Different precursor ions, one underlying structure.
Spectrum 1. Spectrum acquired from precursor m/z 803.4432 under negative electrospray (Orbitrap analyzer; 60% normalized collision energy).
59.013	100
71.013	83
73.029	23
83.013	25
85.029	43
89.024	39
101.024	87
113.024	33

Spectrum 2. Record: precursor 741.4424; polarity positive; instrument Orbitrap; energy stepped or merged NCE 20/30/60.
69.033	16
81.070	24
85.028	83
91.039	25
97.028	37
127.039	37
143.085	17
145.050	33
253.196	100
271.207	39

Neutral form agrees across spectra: 758.4450 from 803.4432 as [M+HCOO]-; 758.4457 from 741.4424 as [M+H-H2O]+.
1. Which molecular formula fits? C39H66O14
2. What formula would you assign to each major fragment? from the [M+HCOO]- precursor, 101.024 C4H5O3-, 89.024 C3H5O3-, 85.029 C4H5O2-, 71.013 C3H3O2-, 59.013 C2H3O2-
3. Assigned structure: CC(C)CCC1(O)OC2C(O)C3C4CCC5CC(OC6OC(CO)C(O)C(O)C6OC6OC(CO)C(O)C(O)C6O)CCC5(C)C4CCC3(C)C2C1C
4. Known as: Anemarrhenasaponin I
5. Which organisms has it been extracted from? Anemarrhena asphodeloides
